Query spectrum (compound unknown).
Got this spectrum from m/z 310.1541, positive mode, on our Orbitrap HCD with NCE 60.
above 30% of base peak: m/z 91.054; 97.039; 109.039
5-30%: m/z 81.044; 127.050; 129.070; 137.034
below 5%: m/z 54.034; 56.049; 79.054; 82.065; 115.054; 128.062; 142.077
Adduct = [M+H]+
Precursor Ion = C18H20N3O2+
Fragments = 109.039 C5H5N2O+; 97.039 C4H5N2O+; 91.054 C7H7+
Diagnostic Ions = 91.054 = benzyl/tropylium
Formula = C18H19N3O2
Rdbe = 11
Smiles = O=C(Cn1ncccc1=O)N1CC2(CC(c3ccccc3)C2)C1
